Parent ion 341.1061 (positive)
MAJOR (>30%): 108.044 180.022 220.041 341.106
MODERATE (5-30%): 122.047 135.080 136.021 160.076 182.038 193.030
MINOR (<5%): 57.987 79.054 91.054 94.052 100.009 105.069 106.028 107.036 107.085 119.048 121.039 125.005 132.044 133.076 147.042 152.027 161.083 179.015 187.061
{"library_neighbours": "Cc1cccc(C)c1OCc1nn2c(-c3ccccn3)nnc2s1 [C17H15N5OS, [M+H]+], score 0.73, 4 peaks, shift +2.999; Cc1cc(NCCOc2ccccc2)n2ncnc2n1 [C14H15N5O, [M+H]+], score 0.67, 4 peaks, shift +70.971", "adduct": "[M+H]+", "formula": "C17H16N4O2S", "precursor_ion": "C17H17N4O2S+", "smiles": "Cc1ccc(OCc2nn3c(-c4ccoc4C)nnc3s2)cc1C", "instrument": "Orbitrap ID-X", "collision_energy": "merged NCE 20/30/60"}
